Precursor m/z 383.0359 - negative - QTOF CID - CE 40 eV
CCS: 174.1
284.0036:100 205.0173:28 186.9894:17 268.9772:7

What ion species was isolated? [M+HCOO]-. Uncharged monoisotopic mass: 338.0371. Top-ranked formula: C12H13F3N2O2S2. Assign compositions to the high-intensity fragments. 284.0036 C9H9F3NO2S2-; 186.9894 C7H7O2S2-. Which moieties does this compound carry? nitrile; sulfonamide; thioether; benzene ring; trifluoromethyl. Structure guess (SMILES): c1cc(SC)ccc1S(=O)(=O)N(CCC#N)CC(F)(F)F.
